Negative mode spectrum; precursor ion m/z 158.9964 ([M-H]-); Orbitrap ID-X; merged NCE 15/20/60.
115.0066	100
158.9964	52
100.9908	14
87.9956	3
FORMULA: C5H5ClN2O2
SMILES: O=C(O)Cn1cc(Cl)cn1
